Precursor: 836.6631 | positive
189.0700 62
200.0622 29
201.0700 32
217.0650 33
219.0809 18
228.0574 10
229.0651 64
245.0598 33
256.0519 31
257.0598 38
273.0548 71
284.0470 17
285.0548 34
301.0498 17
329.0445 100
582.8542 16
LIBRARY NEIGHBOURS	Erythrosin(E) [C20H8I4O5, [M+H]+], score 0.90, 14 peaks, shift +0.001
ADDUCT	[M+H]+
FORMULA	C20H8I4O5
CLASS	1-benzopyrans
SMILES	O=C1OC2(c3ccccc31)c1cc(I)c(O)c(I)c1Oc1c2cc(I)c(O)c1I
NAME	Erythrosin B
INSTRUMENT	Orbitrap ID-X
COLLISION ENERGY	merged NCE 20/45/60
